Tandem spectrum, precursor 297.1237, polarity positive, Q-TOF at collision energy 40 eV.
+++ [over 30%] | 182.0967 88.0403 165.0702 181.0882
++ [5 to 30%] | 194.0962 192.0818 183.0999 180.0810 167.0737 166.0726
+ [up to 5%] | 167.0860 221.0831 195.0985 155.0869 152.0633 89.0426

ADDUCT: [M+H]+
FORMULA: C17H16N2O3
SMILES: COC(=O)NCC(=O)Nc1ccc2c(c1)Cc1ccccc1-2
NAME: methyl N-{[(9H-fluoren-2-yl)carbamoyl]methyl}carbamate
